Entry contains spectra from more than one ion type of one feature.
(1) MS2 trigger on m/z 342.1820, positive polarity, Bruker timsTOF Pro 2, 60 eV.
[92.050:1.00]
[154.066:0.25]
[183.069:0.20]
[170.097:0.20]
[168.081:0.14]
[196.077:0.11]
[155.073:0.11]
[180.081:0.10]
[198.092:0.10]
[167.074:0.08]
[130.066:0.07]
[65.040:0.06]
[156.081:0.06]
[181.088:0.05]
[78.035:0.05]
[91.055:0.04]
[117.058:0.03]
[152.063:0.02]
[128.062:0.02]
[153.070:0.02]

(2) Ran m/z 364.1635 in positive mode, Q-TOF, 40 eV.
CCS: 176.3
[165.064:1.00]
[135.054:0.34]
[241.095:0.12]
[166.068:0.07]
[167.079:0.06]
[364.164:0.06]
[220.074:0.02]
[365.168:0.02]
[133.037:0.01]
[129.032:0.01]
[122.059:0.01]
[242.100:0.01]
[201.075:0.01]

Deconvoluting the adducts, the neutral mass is 341.1747 from 342.1820 as [M+H]+; 341.1743 from 364.1635 as [M+Na]+.
{"formula": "C19H23N3O3", "fragments": "from the [M+Na]+ precursor, 241.095 C12H14N2NaO2+, 167.079 C6H12N2NaO2+, 165.064 C6H10N2NaO2+, 135.054 C5H8N2NaO+", "smiles": "COC1CC(C(N)=O)N(Cc2ccccc2OCc2ccccn2)C1"}
